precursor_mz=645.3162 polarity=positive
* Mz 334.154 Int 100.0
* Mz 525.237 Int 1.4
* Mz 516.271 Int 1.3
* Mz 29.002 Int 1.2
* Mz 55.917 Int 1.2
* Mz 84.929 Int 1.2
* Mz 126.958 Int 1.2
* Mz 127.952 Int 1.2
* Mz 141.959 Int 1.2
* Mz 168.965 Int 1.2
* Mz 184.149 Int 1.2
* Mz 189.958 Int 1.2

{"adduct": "[2M+Na]+", "formula": "C18H21N3O2", "precursor_ion": "C36H42N6NaO4+", "smiles": "Cc1ccc2c(c1)OC(C)CN2C(=O)c1cc(N(C)C)ccn1", "instrument": "Bruker timsTOF Pro 2", "collision_energy": "20 eV", "ccs": "263.9"}
